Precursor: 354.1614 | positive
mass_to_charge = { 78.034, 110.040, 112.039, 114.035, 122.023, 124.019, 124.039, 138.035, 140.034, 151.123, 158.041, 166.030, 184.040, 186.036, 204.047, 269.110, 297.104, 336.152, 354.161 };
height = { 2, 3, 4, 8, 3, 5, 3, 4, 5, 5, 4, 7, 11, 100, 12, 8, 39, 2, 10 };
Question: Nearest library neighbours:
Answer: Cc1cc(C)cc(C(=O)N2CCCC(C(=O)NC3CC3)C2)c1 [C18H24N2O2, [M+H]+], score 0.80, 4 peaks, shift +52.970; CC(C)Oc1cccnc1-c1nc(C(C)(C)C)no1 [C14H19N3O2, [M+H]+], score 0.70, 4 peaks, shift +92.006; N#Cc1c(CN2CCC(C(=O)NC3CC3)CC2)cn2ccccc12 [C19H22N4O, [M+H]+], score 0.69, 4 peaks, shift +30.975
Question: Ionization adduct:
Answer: [M+H]+
Question: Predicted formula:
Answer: C17H21F2N3O3
Question: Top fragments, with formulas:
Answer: 297.104 C14H15F2N2O3+; 269.110 C13H15F2N2O2+; 186.036 C8H6F2NO2+; 166.030 C8H5FNO2+; 158.041 C7H6F2NO+; 151.123 C9H15N2+; 138.035 C7H5FNO+
Question: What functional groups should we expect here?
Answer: amide, pyridine, piperidine
Question: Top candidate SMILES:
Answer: O=C(NC1CC1)C1CCCN(C(=O)c2cccnc2OCC(F)F)C1
Question: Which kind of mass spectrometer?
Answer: Orbitrap ID-X
Question: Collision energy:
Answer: NCE 20/30/60 merged
